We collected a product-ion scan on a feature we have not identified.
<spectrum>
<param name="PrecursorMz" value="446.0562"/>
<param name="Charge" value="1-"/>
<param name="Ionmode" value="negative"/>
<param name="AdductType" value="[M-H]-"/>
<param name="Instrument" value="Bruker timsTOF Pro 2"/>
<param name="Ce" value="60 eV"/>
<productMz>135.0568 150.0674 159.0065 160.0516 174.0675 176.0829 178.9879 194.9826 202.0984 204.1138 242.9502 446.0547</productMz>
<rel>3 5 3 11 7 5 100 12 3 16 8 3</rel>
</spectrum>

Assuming [M-H]-, what neutral mass results? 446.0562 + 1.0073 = 447.0635 Da.
Mass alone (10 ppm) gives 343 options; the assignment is C18H17ClF3N3O3S, error +0.8 ppm, RDBE 10.
MS2 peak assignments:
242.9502 C7H3ClF3O2S-, loss of C11H13N3O
204.1138 C11H14N3O-, loss of C7H2ClF3O2S
178.9879 C7H3ClF3-, loss of C11H13N3O3S
176.0829 C9H10N3O-, loss of C9H6ClF3O2S
174.0675 C9H8N3O-, loss of C9H8ClF3O2S
160.0516 C8H6N3O-, loss of C10H10ClF3O2S
150.0674 C7H8N3O-, loss of C11H8ClF3O2S
135.0568 C7H7N2O-, loss of C11H9ClF3NO2S
All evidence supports C18H17ClF3N3O3S with the connectivity NC(=O)c1ccc(N2CCCC2)c(NS(=O)(=O)c2ccc(Cl)c(C(F)(F)F)c2)c1.
